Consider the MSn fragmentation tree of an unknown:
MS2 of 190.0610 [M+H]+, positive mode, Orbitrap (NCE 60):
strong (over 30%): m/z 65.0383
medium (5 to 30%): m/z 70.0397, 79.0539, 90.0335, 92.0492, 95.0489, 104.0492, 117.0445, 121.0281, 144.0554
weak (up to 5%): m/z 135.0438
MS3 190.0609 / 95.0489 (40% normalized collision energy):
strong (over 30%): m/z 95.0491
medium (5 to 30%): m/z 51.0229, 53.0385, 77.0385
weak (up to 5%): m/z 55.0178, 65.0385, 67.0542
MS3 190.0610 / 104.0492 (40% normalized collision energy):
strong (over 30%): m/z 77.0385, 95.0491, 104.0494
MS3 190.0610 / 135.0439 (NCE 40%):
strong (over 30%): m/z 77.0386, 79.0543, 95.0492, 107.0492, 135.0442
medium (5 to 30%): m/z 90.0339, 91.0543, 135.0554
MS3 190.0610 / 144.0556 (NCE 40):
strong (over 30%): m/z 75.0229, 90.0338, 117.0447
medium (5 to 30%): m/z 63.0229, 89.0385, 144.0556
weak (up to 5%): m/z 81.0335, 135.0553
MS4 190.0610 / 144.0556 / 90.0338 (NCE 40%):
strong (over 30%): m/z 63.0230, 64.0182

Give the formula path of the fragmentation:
C9H8N3O2+, minus C3HN3O gives C6H7O+
C9H8N3O2+, minus CHN3 gives C8H7O2+
C9H8N3O2+, minus CH2O2 gives C8H6N3+, minus C2H2N2 gives C6H4N+
Assigned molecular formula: C9H7N3O2
Best-matching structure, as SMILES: O=C(O)c1cccc(-n2cncn2)c1
